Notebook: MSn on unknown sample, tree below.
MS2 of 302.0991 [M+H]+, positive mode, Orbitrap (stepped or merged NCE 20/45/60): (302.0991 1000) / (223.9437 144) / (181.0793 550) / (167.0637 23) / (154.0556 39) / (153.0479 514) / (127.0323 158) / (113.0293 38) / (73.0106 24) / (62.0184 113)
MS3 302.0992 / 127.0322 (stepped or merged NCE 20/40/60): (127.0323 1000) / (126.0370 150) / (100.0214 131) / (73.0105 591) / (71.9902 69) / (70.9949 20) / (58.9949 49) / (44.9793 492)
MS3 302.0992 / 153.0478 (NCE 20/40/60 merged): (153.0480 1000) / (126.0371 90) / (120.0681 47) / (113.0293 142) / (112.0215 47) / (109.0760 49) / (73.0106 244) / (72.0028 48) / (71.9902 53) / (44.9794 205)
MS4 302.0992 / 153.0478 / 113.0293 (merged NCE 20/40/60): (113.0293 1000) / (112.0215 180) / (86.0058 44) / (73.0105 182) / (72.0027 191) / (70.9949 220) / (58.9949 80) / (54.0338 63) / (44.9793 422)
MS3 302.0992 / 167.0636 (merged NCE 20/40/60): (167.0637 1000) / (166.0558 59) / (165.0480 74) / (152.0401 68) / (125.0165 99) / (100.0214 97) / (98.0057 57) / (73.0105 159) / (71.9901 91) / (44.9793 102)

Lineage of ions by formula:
C12H20N3O2S2+, minus C7H13NO2S gives C5H7N2S+
C12H20N3O2S2+, minus C5H11NO2S gives C7H9N2S+, minus C2H2N gives C5H7NS+
C12H20N3O2S2+, minus C4H9NO2S gives C8H11N2S+
{"formula": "C12H19N3O2S2", "smiles": "Cc1cnc(N2CCCC(NS(=O)(=O)C3CC3)C2)s1"}
